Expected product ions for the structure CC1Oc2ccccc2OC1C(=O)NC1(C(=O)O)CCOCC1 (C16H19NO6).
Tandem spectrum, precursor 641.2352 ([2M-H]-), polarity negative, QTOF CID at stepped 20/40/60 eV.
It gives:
109.0302,89
144.0665,228
175.0403,21
276.1229,24
320.1135,999
CCS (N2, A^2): 238.9
